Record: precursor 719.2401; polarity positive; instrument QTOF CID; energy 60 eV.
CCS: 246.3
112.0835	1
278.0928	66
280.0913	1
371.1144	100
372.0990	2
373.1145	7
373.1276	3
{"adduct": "[2M+Na]+", "formula": "C16H20N4O3S", "smiles": "N1(c2ccccc2S(=O)(=O)NC)CCN(C(=O)c2ccc[nH]2)CC1"}
